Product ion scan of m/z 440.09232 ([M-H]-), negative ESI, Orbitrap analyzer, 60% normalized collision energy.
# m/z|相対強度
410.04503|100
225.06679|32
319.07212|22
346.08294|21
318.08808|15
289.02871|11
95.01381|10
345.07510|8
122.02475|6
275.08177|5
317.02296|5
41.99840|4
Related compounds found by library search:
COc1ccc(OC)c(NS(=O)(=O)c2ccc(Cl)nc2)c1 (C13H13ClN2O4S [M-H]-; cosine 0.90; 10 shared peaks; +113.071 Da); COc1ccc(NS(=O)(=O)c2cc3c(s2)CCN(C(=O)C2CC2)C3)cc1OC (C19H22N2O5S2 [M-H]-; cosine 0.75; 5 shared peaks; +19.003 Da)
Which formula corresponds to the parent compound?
C21H19N3O6S
For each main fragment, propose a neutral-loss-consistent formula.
410.04503 C19H12N3O6S-, 289.02871 C13H9N2O4S-, 225.06679 C13H9N2O2-
Which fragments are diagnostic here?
41.99840 = cyanate
Groups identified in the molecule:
lactam, methoxy, aniline nitrogen, sulfonamide, benzene ring, pyridine
Structure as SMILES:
COc1ccc(OC)c(NS(=O)(=O)c2ccc3c(c2)C(=O)N(C)c2ncccc2O3)c1
